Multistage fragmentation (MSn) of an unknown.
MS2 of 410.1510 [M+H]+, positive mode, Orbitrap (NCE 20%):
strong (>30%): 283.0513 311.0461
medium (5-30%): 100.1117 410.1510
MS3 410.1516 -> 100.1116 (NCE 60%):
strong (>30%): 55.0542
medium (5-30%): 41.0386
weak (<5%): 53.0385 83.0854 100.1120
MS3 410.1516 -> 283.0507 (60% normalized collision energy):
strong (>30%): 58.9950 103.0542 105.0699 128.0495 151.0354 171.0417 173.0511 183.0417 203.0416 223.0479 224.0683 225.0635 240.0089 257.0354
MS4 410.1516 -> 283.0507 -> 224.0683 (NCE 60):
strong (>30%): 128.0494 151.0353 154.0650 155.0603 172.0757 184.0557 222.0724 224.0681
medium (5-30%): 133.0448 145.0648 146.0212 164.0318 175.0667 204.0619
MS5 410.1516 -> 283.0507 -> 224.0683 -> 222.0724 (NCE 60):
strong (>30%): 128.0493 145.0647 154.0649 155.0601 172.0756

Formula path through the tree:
C20H23F3N3OS+ -(C14H9F3N2OS)-> C6H14N+
C20H23F3N3OS+ -(C7H13NO)-> C13H10F3N2S+ -(CHNS)-> C12H9F3N+
1. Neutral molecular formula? C20H22F3N3OS
2. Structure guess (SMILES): c1(-c2cc(C(F)(F)F)nc(SC(C)C(=O)N3CCCC(C)C3)n2)ccccc1
